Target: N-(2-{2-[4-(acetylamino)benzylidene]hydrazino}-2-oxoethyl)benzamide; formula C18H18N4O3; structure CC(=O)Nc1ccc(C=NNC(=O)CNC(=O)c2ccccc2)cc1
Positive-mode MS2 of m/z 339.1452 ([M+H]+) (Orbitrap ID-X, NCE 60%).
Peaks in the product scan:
77.0382 <2> [C6H5+]
94.0647 <6> [C6H8N+]
95.0487 <11>
105.0330 <100> [C7H5O+]
106.0647 <3> [C7H8N+]
119.0600 <14> [C7H7N2+]
120.0440 <3> [C7H6NO+]
120.0678 <3> [C7H8N2+]
122.0232 <15>
131.0600 <3> [C8H7N2+]
136.0754 <3> [C8H10NO+]
136.0865 <14> [C7H10N3+]
137.0705 <5>
159.0548 <4> [C9H7N2O+]
161.0706 <3> [C9H9N2O+]
178.0972 <5> [C9H12N3O+]
